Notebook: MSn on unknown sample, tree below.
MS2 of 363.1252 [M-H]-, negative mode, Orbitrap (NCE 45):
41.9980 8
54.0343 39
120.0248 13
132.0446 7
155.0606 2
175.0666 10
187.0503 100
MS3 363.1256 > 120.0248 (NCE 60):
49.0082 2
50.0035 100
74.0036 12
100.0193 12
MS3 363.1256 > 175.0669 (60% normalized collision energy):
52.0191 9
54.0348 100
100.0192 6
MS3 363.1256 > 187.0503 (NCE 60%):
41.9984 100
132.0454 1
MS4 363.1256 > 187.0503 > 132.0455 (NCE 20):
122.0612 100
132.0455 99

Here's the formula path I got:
C20H16FN4O2- -(C10H8N2O2)-> C10H8FN2-
C20H16FN4O2- -(C10H9FN2)-> C10H7N2O2- -(C2HNO)-> C8H6NO-
Question: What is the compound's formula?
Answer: C20H17FN4O2
Question: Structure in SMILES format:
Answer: Cn1nc(-c2ccc(F)cc2)cc1C(=O)Nc1ccc2c(c1)C(=O)NCC2
